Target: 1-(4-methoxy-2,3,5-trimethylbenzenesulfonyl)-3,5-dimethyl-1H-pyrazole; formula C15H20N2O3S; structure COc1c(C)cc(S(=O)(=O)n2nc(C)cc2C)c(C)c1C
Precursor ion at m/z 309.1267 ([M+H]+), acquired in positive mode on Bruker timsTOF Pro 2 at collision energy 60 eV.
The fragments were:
>30%	77.040; 91.055
5-30%	79.056; 93.071; 103.056; 104.063; 105.071; 115.055; 116.062; 117.070; 119.050; 119.087; 133.066; 134.073
<5%	81.071; 128.063
CCS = 168.5
